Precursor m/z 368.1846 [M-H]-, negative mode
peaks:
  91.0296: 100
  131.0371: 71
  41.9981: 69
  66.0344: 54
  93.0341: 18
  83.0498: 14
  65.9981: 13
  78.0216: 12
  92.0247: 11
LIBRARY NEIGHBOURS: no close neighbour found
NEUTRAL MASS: 369.1913
FORMULA: C18H23N7O2
GROUPS: amide, pyrrolidine
SMILES: O=C(NCC12CCCC1CN(c1ccc3nnnn3n1)C2)C1=CCOCC1
INSTRUMENT: Orbitrap ID-X
COLLISION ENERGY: NCE 60%
